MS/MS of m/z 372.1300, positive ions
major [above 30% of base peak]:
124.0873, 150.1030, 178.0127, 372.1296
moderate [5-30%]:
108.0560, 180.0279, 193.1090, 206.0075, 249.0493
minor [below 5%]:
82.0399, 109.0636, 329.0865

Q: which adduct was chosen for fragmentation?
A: [M+H]+
Q: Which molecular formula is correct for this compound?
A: C18H18FN5OS
Q: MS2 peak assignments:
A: 178.0127 C9H5FNS+; 150.1030 C8H12N3+; 124.0873 C6H10N3+
Q: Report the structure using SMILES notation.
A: CC(NC(=O)c1cnc(-c2ccccc2F)s1)c1nnc2n1CCCC2
Q: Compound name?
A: 2-(2-fluorophenyl)-N-(1-{5H,6H,7H,8H-[1,2,4]triazolo[4,3-a]pyridin-3-yl}ethyl)-1,3-thiazole-5-carboxamide
Q: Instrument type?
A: Bruker timsTOF Pro 2
Q: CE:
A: 20/40/60 eV combined
Q: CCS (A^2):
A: 193.8
